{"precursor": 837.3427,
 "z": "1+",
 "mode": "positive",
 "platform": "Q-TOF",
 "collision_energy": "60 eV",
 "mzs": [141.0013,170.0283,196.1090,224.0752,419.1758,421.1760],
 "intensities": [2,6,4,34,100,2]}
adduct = [2M+H]+
formula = C20H26N4O4S
fragments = 196.1090 C9H14N3O2+
rdbe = 10
smiles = O=c1cc(N2CCC(O)CC2)cnn1C1CCCN(S(=O)(=O)c2ccccc2)C1
name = 2-[1-(benzenesulfonyl)piperidin-3-yl]-5-(4-hydroxypiperidin-1-yl)-2,3-dihydropyridazin-3-one
